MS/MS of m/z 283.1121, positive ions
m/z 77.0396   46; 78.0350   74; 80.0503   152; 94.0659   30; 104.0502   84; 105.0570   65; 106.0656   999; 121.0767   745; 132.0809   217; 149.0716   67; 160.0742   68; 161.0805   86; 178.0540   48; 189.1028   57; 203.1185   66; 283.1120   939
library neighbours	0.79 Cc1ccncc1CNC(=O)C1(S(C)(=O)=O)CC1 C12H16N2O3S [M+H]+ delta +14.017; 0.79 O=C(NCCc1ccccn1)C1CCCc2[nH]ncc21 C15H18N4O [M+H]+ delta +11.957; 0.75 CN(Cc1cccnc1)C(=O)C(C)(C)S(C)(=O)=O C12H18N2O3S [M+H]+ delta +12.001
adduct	[M+H]+
neutral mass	282.1038
candidate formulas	C12H23ClO3S (-2.9 ppm), C9H17F2N4O2P (-3.2 ppm), C13H18N2O3S (+3.6 ppm), C12H21Cl2FN2 (-6.2 ppm), C15H16F2O3 (-6.8 ppm); 31 CHNOPSFCl formulas within 10 ppm
formula	C13H18N2O3S
smiles	CC(NC(=O)C1(S(C)(=O)=O)CCC1)c1cccnc1
instrument	Bruker timsTOF Pro 2
collision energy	20/40/60 eV combined
ccs	163.0
